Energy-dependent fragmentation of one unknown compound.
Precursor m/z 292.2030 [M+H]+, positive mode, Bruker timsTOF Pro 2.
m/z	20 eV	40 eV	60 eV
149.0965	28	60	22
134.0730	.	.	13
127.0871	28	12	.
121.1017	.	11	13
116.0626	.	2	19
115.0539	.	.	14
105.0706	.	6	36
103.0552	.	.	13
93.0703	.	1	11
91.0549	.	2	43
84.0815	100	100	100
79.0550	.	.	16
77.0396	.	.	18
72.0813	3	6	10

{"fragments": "149.0965 C10H13O+, 127.0871 C6H11N2O+, 121.1017 C9H13+, 116.0626 C9H8+, 115.0539 C9H7+, 105.0706 C8H9+, 103.0552 C8H7+, 93.0703 C7H9+", "formula": "C16H25N3O2", "smiles": "Cc1cc(CCNC(=O)NCCC2(N)CC2)cc(C)c1O"}
